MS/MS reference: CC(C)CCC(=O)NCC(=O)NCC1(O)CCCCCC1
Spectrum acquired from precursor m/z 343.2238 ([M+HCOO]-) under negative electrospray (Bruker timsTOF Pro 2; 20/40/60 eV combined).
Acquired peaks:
87.0568:12[C3H7N2O-] 171.1140:2[C8H15N2O2-] 181.1349:5[C10H17N2O-] 199.1454:27[C10H19N2O2-] 297.2191:100[C16H29N2O3-]
Ion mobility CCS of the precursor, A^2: 186.6
